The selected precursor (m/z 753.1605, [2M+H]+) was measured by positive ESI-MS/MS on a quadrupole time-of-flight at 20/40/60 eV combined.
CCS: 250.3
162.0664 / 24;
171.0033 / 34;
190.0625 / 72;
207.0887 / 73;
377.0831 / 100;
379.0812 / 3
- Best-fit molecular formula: C17H17ClN4O2S
- Which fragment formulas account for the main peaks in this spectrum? 377.0831 C17H18ClN4O2S+; 171.0033 C8H8ClS+; 162.0664 C8H8N3O+
- Functional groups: amide; thiophene; pyrazole; pyrimidine; aryl chloride
- 2D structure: Cc1[nH]c2ccnn2c(=O)c1CC(=O)NC1CCCc2sc(Cl)cc21
